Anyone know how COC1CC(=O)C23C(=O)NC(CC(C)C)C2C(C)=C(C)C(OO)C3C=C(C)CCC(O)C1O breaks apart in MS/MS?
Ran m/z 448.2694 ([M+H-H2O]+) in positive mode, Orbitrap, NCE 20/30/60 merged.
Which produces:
{86.0962, 63},
{91.0546, 23},
{157.1018, 23},
{234.1497, 28},
{267.1378, 48},
{285.1488, 29},
{370.2387, 25},
{380.2225, 61},
{398.2328, 100},
{416.2436, 25},
{430.2588, 53},
{448.2696, 47}
